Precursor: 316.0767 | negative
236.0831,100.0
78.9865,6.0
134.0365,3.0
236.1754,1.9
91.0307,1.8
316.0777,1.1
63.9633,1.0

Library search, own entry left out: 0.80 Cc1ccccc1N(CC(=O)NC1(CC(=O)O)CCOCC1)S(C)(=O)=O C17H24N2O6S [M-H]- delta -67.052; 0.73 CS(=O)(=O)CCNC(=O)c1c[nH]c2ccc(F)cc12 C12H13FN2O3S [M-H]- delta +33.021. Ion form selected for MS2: [M-H]-. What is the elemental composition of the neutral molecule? C15H15N3O3S. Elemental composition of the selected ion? C15H14N3O3S-. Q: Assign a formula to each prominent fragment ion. 236.0831 C14H10N3O-; 134.0365 C6H4N3O-; 78.9865 CH3O2S-. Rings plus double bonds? 10. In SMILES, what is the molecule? c1ccc(C(CS(C)(=O)=O)NC(=O)c2cc(C#N)c[nH]2)cc1. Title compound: 4-cyano-N-(2-methanesulfonyl-1-phenylethyl)-1H-pyrrole-2-carboxamide. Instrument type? Bruker timsTOF Pro 2. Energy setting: 20 eV. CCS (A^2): 175.2.
